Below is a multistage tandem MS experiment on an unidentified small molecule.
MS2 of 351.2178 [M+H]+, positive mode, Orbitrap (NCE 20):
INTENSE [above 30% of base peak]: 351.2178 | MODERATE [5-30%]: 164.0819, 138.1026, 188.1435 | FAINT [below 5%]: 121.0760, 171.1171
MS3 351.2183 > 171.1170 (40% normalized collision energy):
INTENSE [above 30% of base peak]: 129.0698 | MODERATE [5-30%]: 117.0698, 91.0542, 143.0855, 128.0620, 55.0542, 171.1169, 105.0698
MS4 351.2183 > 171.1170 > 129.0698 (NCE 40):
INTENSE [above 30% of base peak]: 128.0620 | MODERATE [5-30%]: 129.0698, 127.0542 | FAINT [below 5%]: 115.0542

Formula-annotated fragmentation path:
C21H27N4O+ -(C8H12N4O)-> C13H15+ -(C3H6)-> C10H9+
1. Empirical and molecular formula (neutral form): C21H26N4O
2. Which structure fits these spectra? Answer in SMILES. O=C(NC1CCc2nc[nH]c2C1)NC1C2CCC1Cc1ccccc1C2
